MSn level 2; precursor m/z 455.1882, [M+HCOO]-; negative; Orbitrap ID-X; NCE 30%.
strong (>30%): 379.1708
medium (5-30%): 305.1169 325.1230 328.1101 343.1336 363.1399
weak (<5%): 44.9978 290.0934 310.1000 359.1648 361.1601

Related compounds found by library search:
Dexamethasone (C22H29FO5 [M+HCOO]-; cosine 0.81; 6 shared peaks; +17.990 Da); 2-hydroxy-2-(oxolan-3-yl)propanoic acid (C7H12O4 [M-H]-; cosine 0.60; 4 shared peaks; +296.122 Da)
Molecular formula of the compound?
C22H28F2O5
Please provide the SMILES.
CC1CC2C3CC(F)C4=CC(=O)C=CC4(C)C3(F)C(O)CC2(C)C1(O)C(=O)CO
